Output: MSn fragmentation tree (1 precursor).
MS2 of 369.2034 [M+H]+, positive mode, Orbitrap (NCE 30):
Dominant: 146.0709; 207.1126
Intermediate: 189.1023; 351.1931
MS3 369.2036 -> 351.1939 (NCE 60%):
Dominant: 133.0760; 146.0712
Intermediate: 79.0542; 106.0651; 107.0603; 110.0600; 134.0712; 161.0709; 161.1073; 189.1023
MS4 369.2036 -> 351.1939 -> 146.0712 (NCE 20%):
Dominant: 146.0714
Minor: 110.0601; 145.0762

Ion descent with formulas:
C19H25N6O2+ -(H2O)-> C19H23N6O+ -(C11H15N3O)-> C8H8N3+
1. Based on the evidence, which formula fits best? C19H24N6O2
2. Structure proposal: CCn1nc2c(c1C(=O)NCc1nnc3ccc(C)cn13)CC(C)OC2C
